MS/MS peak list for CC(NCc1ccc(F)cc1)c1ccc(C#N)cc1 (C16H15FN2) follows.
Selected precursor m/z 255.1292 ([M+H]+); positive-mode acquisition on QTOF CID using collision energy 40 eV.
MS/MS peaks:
109.045 1.000 C7H6F+; 130.066 0.360 C9H8N+; 103.055 0.320 C8H7+; 83.030 0.084; 77.039 0.043 C6H5+
